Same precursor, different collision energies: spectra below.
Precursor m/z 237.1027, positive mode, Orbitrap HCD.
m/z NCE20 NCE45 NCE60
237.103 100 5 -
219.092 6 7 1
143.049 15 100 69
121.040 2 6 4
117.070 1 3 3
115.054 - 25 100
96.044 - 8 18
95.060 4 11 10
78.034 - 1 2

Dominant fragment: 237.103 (C15H13N2O+) at low energy, 115.054 (C9H7+) at high energy.
1. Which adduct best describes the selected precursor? [M+H]+
2. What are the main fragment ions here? 143.049 C10H7O+, 115.054 C9H7+, 95.060 C5H7N2+
3. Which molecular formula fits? C15H12N2O
4. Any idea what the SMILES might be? O=C1N=C2C=CC=CN2C12Cc1ccccc1C2
